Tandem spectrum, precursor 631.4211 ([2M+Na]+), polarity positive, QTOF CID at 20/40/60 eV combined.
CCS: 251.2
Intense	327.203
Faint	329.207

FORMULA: C18H28N2O2
